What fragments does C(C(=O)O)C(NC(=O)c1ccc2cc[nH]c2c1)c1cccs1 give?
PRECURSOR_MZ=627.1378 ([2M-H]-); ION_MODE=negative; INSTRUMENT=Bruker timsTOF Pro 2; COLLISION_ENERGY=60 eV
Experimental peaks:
above 30% of base peak: [159.0568]
5-30%: [253.0438, 313.0653]
below 5%: [116.0492, 235.0875]
